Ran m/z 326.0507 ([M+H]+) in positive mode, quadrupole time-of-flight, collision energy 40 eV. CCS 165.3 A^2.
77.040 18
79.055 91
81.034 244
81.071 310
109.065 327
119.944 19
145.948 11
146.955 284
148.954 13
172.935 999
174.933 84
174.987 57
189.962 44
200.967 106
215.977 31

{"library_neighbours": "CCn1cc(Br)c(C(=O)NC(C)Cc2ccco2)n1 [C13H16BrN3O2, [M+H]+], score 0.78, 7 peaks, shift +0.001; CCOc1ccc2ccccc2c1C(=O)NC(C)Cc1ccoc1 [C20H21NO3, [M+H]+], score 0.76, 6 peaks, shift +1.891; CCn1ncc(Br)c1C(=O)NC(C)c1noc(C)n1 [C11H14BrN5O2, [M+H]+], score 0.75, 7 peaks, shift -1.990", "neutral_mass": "325.0426", "formula": "C13H16BrN3O2", "fragments": "200.967 C6H6BrN2O+; 174.987 C5H8BrN2+; 172.935 C4H2BrN2O+; 146.955 C3H4BrN2+; 109.065 C7H9O+; 81.071 C6H9+; 81.034 C5H5O+; 79.055 C6H7+", "smiles": "c1(Br)cnn(CC)c1C(=O)NC(C)Cc1ccco1", "name": "4-bromo-1-ethyl-N-[1-(furan-2-yl)propan-2-yl]-1H-pyrazole-5-carboxamide"}
